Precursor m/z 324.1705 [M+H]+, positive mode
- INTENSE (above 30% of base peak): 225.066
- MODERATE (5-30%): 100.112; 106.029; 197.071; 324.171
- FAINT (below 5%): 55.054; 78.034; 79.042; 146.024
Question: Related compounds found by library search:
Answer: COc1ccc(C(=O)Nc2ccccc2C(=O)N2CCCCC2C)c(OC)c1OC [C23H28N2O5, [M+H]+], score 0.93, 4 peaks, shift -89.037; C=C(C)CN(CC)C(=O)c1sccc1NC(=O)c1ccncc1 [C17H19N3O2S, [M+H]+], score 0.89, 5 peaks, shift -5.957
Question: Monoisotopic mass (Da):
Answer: 323.1634
Question: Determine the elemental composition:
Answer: C19H21N3O2
Question: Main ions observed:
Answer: 225.066 C13H9N2O2+, 197.071 C12H9N2O+, 100.112 C6H14N+
Question: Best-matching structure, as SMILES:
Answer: O=C(Nc1ccccc1C(=O)N1CCCCCC1)c1ccncc1
Question: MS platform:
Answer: Orbitrap ID-X
Question: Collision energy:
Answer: stepped or merged NCE 15/20/30/60
